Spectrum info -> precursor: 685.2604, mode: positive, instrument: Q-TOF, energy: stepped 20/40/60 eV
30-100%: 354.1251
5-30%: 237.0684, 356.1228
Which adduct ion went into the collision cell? [2M+Na]+. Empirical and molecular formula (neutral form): C17H21N3O2S. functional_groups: amide; thioether; benzene ring. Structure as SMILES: Cc1ccccc1-c1nnc(SCC(=O)NC2CCCCC2)o1.
